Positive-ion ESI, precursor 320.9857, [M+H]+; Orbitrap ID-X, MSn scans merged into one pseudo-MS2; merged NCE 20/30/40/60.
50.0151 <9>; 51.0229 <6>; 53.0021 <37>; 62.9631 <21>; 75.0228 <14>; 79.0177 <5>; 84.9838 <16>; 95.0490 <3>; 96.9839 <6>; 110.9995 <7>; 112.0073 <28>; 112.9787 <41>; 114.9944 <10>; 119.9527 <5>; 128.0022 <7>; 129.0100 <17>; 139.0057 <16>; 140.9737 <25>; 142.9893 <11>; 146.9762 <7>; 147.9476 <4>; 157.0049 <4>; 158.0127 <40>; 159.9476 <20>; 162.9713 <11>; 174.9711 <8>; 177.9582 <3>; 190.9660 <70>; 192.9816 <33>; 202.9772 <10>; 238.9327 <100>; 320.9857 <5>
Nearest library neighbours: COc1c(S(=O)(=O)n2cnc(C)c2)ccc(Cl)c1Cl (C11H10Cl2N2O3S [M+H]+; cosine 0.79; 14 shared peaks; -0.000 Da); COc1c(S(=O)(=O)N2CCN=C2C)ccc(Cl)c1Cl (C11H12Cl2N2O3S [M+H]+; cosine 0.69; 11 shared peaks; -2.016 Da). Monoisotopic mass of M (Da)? 319.9789. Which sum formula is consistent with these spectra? C11H10Cl2N2O3S. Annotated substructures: methoxy, benzene ring, pyrazole, aryl chloride. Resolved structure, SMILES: S(=O)(=O)(c1cc(Cl)c(OC)cc1Cl)n1ccc(C)n1.
